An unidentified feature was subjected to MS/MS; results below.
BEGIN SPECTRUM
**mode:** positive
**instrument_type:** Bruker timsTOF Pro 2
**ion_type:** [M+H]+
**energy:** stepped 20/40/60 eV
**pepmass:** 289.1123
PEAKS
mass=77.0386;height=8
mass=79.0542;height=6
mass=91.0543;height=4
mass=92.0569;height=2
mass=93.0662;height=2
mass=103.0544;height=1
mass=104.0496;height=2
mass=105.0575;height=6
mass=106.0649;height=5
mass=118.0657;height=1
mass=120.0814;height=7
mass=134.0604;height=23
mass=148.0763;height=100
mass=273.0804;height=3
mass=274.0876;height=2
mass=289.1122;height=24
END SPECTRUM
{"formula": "C14H16N4OS", "smiles": "CN(C)c1ccc(C(=O)Nc2nnc(C3CC3)s2)cc1"}
